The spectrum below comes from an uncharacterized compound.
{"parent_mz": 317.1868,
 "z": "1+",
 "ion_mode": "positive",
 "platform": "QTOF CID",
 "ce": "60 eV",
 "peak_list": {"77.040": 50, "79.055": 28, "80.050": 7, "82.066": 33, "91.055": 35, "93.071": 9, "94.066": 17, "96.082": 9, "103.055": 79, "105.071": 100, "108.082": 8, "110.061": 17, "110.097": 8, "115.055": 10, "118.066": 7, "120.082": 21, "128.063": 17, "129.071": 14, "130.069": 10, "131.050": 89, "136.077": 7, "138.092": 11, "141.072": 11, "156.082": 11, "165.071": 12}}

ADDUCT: [M+H]+
FRAGMENTS: 131.050 C9H7O+, 105.071 C8H9+, 103.055 C8H7+
FORMULA: C18H24N2O3
SMILES: COCc1cccc(CC(=O)NC2CCC(=O)NC23CCC3)c1
